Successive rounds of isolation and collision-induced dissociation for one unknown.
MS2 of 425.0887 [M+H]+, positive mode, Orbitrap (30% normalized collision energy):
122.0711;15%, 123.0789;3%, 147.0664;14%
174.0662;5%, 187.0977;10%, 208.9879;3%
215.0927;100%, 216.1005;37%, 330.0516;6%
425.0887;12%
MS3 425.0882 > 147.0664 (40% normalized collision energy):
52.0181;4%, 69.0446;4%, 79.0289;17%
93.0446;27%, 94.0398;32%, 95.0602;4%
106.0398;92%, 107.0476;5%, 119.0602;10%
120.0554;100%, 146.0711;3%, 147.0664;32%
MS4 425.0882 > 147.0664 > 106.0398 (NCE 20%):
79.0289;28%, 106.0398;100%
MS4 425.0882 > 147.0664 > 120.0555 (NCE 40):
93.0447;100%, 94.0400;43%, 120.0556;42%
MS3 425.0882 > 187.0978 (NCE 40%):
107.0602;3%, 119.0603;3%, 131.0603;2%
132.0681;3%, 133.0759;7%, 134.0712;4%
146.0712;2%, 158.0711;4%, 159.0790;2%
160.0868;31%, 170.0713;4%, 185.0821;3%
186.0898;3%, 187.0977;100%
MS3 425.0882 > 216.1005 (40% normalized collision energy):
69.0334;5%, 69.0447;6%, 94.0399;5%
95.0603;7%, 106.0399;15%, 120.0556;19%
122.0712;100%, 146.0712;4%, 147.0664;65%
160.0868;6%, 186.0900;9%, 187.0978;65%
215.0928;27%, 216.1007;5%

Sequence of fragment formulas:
C18H16F3N4O3S+ -(C11H9F3O3S)-> C7H7N4+ -(C2H3N)-> C5H4N3+
C18H16F3N4O3S+ -(C11H9F3O3S)-> C7H7N4+ -(CHN)-> C6H6N3+
C18H16F3N4O3S+ -(C8H5F3O3S)-> C10H11N4+
Q: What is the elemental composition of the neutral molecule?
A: C18H15F3N4O3S
Q: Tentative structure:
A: O=S(=O)(NCCn1ccn2nc(-c3ccco3)cc12)c1ccc(C(F)(F)F)cc1
